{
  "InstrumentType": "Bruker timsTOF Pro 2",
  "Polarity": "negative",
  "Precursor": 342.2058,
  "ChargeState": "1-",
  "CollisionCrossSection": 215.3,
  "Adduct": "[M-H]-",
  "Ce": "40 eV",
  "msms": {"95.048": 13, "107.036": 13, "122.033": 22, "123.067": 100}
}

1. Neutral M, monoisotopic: 343.2121
2. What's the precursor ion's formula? C17H24N7O-
3. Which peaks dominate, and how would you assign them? 123.067 C5H7N4-; 107.036 C4H3N4-
4. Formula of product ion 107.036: C4H3N4-
5. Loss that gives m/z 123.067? C12H17N3O
6. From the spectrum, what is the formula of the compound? C17H25N7O
7. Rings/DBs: 9
8. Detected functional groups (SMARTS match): amide, tertiary amine, pyrazole
9. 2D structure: Cc1c(NC(=O)C2Cn3c(C)nnc3CN2C)cnn1C1CCCC1
